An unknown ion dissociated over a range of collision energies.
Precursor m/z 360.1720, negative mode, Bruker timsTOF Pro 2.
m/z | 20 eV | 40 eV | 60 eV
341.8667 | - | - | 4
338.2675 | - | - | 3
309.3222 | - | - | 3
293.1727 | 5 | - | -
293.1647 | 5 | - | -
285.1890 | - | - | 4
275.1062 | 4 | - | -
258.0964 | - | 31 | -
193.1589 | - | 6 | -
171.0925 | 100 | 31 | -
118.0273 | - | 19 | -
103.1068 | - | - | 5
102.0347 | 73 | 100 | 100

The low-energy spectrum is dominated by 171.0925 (C11H11N2-), the high-energy spectrum by 102.0347 (C7H4N-).
adduct	[M-H]-
fragments	171.0925 C11H11N2-; 102.0347 C7H4N-
formula	C22H23N3O2
smiles	C=CCN(Cc1cccc(C#N)c1)C(=O)NC1CC(C)Oc2ccccc21
name	1-[(3-cyanophenyl)methyl]-3-[(2R,4R)-2-methyl-3,4-dihydro-2H-1-benzopyran-4-yl]-1-(prop-2-en-1-yl)urea
